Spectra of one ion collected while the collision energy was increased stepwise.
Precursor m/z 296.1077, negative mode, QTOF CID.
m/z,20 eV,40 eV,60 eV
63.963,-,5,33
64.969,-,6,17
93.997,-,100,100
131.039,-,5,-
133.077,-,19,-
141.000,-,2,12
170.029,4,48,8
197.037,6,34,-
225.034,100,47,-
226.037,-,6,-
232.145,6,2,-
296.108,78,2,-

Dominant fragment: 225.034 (C9H9N2O3S-) at low energy, 93.997 (CH4NO2S-) at high energy.
- What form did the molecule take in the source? [M-H]-
- Which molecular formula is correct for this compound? C13H19N3O3S
- Predicted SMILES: CNS(=O)(=O)c1cccc(CNC(=O)N2CCCC2)c1
- Best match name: N-{[3-(methylsulfamoyl)phenyl]methyl}pyrrolidine-1-carboxamide
